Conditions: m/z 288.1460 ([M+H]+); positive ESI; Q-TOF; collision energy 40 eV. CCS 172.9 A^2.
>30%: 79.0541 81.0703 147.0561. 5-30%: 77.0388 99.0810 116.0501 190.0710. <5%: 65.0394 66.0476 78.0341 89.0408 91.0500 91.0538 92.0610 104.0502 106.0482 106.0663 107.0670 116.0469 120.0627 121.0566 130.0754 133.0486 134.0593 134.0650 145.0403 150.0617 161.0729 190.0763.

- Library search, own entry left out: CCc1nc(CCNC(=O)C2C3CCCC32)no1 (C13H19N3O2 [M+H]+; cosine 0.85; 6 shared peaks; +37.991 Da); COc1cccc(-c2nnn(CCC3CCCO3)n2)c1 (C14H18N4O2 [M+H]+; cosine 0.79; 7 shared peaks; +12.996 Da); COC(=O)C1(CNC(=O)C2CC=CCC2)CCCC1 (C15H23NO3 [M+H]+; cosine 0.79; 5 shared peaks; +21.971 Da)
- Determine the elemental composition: C14H17N5O2
- Give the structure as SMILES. c1(-c2ccc(C(N)=O)cc2)nnn(CC2CCCCO2)n1
